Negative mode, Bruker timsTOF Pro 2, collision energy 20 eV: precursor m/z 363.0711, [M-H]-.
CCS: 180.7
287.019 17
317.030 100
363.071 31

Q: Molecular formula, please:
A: C17H21BrN2O2
Q: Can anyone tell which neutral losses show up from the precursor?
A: C2H6O (ethanol) to 317.030
Q: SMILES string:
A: O(CC)C1CC(Nc2ccc(Br)cc2C#N)C12CCOCC2
